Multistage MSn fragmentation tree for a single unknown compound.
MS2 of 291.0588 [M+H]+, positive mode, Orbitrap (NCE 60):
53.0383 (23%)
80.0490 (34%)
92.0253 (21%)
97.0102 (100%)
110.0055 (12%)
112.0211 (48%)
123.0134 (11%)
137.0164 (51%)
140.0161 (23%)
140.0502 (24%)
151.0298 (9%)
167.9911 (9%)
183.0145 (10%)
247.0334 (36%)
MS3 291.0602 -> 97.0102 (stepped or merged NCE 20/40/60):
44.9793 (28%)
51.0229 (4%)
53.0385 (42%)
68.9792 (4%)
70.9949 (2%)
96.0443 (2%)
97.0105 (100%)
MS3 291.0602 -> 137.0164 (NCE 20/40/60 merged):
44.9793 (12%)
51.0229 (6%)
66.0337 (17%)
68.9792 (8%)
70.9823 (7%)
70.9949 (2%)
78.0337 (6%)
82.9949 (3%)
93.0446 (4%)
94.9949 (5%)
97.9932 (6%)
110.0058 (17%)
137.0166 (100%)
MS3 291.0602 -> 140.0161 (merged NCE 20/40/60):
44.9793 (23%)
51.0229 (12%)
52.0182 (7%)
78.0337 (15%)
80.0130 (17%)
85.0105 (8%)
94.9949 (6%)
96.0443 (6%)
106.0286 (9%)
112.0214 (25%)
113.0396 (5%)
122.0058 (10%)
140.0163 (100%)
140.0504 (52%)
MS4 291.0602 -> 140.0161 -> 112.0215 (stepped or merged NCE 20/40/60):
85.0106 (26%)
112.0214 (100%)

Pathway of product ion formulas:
C14H12FN2O2S+ -(C8H7FO2)-> C6H5N2S+
Q: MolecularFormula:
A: C14H11FN2O2S
Q: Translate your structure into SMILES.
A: COc1ccc(Nc2nc(-c3ccoc3)cs2)cc1F
